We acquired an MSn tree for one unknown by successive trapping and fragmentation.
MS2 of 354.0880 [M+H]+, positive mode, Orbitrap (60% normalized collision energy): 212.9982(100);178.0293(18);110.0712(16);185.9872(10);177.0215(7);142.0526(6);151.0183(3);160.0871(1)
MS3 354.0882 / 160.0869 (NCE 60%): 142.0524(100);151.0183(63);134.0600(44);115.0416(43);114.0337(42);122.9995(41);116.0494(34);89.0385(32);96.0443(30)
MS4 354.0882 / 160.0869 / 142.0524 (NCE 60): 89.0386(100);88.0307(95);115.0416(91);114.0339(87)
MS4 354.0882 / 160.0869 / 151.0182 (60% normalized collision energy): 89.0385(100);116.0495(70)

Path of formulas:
C15H18Cl2N5O+, minus C6H8Cl2N2O gives C9H10N3+, minus H4N gives C9H6N2+
What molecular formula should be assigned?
C15H17Cl2N5O
Name:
3,5-dichloro-2-[(2S,4R)-4-methoxy-2-{5H,6H,7H-pyrrolo[2,1-c][1,2,4]triazol-3-yl}pyrrolidin-1-yl]pyridine
Which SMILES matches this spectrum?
COC1CC(c2nnc3n2CCC3)N(c2ncc(Cl)cc2Cl)C1
